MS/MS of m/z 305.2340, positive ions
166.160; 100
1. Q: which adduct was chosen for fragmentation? [M+H]+
2. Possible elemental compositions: C17H28N4O (+1.4 ppm), C17H36S2 (+2.9 ppm), C16H33ClN2O (-4.7 ppm); 8 CHNOPSFCl formulas within 10 ppm
3. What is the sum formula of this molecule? C17H28N4O
4. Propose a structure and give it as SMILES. Cc1n[nH]c(C)c1NC(=O)CN1CCC2(CCCCC2)CC1
5. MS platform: Bruker timsTOF Pro 2
6. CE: 40 eV
7. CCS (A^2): 181.7
